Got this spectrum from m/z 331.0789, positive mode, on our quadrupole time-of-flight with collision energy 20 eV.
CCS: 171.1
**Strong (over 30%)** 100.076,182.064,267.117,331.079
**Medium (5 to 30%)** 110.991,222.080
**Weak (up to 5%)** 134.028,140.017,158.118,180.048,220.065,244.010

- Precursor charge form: [M+H]+
- Which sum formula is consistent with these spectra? C13H18N2O4S2
- Which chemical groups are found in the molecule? amide; sulfonamide; morpholine; thiophene
- Report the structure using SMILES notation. O=C(c1cccs1)N1CC(CS(=O)(=O)N2CCOCC2)C1
